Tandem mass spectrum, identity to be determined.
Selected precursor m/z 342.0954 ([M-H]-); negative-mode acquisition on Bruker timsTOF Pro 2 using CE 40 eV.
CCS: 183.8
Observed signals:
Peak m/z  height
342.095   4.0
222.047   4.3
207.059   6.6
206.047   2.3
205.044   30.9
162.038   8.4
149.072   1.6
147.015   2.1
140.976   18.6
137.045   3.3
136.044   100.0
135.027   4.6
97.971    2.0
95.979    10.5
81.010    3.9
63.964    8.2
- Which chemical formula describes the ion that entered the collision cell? C14H20N3O3S2-
- List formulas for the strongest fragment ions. 205.044 C10H9N2OS-, 136.044 C4H10NO2S-, 95.979 C3N2S-
- MolecularFormula: C14H21N3O3S2
- Compute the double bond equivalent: 6
- Identified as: N-[5-(tert-butylsulfamoyl)-1,3-thiazol-2-yl]-1-methylcyclopent-2-ene-1-carboxamide
- Write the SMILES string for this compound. CC(C)(C)NS(=O)(=O)c1cnc(NC(=O)C2(C)C=CCC2)s1
